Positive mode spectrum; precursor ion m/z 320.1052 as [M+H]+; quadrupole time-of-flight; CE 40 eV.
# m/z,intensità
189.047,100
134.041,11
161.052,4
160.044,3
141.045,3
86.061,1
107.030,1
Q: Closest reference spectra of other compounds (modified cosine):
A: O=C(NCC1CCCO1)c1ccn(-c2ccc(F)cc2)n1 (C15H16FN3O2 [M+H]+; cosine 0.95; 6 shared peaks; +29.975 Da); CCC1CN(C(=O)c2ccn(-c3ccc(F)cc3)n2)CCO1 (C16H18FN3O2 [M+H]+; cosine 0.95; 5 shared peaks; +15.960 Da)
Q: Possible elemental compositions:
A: C9H20Cl2FN5O2 (+0.4 ppm), C15H14FN3O4 (+3.4 ppm), C12H18ClF4NO2 (+5.3 ppm), C9H23FN3O2PS2 (+8.1 ppm), C12H15F6NO2 (-8.7 ppm); 61 CHNOPSFCl formulas within 10 ppm
Q: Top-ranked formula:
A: C15H14FN3O4
Q: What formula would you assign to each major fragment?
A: 189.047 C10H6FN2O+; 161.052 C9H6FN2+
Q: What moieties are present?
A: carboxylic acid, amide, benzene ring, morpholine, pyrazole, aryl fluoride
Q: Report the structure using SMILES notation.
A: O=C(O)C1COCCN1C(=O)c1ccn(-c2ccc(F)cc2)n1
